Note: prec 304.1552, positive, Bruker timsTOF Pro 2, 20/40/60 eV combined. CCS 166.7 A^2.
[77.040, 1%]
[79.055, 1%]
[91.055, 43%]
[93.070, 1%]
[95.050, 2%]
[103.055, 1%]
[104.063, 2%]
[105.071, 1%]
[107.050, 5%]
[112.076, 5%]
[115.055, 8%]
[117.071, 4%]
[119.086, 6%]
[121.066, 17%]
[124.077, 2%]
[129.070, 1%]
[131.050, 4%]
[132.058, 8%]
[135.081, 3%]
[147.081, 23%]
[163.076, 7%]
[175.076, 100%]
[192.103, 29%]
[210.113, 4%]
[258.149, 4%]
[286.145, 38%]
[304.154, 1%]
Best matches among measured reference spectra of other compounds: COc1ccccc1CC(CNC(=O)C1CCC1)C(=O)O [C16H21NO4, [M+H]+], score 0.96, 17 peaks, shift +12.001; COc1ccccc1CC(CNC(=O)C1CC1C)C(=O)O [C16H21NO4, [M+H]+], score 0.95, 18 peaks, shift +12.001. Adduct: [M+H]+. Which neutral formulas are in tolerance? C18H17N5 (-1.6 ppm), C17H21NO4 (+2.9 ppm), C10H18FN7O3 (+7.9 ppm), C7H23Cl2N9 (+8.5 ppm); 23 CHNOPSFCl formulas within 10 ppm. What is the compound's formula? C17H21NO4. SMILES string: COc1ccccc1CC(CNC(=O)C1CC=CC1)C(=O)O. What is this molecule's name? 3-[(cyclopent-3-en-1-yl)formamido]-2-[(2-methoxyphenyl)methyl]propanoic acid.
